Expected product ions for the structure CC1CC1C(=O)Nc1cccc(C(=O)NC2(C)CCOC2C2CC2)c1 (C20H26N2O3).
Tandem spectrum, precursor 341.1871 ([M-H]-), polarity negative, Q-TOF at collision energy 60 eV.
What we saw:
# strong, >30%
92.0506 98.0611
# medium, 5-30%
91.0422 117.0446 135.0564 173.0840 259.1460
# weak, <5%
90.0350 132.0545 134.0604 145.0419 146.0485 217.0931 217.1002
Ion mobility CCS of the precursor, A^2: 193.3
